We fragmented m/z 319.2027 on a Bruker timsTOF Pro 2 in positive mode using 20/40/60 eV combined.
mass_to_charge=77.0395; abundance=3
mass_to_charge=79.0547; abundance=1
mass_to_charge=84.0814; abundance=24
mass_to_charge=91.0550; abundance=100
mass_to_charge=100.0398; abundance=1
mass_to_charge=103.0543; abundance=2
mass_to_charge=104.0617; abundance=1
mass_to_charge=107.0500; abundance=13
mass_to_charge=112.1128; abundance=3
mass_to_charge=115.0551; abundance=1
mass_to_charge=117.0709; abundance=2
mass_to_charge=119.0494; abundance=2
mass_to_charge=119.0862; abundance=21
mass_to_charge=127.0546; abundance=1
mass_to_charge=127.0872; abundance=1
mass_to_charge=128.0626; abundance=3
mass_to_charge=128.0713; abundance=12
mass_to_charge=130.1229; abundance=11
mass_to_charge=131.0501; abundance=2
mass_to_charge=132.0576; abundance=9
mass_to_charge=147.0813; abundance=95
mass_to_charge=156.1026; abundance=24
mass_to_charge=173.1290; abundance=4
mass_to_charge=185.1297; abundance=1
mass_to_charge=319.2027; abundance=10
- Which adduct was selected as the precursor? [M+H]+
- Formula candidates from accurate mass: C16H31O4P (-1.8 ppm), C18H26N2O3 (+3.4 ppm), C16H23FN6 (-4.4 ppm), C13H26F4N2O2 (+7.5 ppm), C23H26O (-9.2 ppm); 18 CHNOPSFCl formulas within 10 ppm
- Elemental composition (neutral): C18H26N2O3
- What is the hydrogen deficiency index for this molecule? 7
- Give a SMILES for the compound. C=CCOc1ccccc1CNC(=O)N1CCC(OCC)CC1
